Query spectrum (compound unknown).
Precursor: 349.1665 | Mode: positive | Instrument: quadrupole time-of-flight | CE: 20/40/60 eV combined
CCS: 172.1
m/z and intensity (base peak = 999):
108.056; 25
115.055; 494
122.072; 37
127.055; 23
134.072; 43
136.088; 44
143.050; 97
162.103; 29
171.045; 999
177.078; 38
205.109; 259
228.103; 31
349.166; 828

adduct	[M+H]+
formula	C20H20N4O2
rdbe	13
groups	amide, aniline nitrogen, benzene ring, furan
smiles	c1(-c2ccccc2)ccoc1C(=O)N1CCCN(c2cccnn2)CC1
